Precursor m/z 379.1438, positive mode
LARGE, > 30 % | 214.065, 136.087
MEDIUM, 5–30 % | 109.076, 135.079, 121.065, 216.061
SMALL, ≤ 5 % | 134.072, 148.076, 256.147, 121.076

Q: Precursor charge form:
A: [M+H]+
Q: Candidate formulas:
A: C17H28ClO5P (+0.6 ppm), C17H22N4O4S (+0.9 ppm), C23H23O3P (-5.2 ppm); 120 CHNOPSFCl formulas within 10 ppm
Q: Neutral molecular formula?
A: C17H22N4O4S
Q: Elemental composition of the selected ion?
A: C17H23N4O4S+
Q: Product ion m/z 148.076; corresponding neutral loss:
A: C8H13N3O3S
Q: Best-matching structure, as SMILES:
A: Cn1ncc2c1CCN(S(C)(=O)=O)C2C(=O)NCCc1cccc(O)c1
Q: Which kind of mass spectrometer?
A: Bruker timsTOF Pro 2
Q: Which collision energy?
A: 40 eV
Q: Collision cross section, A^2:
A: 178.4
